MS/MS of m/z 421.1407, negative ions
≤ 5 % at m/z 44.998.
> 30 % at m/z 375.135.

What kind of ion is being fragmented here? [M+HCOO]-. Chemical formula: C22H20N2O4. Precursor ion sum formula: C23H21N2O6-. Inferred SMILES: O=C(Nc1cccc(NC(=O)C2C3CC4OC(=O)C2C4C3)c1)c1ccccc1. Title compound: 2-oxo-N-{3-[(phenylcarbonyl)amino]phenyl}hexahydro-2H-3,5-methanocyclopenta[b]furan-7-carboxamide. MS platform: Orbitrap ID-X. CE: 15% (normalized).
